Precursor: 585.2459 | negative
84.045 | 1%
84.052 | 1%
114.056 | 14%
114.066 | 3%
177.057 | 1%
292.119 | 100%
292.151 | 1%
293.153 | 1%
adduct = [2M-H]-
formula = C15H19NO5
fragments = 292.119 C15H18NO5-, 114.056 C5H8NO2-
rdbe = 7
smiles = COc1ccc(C(CC(=O)O)NC(=O)C2CCCO2)cc1
instrument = Bruker timsTOF Pro 2
collision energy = 20/40/60 eV combined
ccs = 232.1
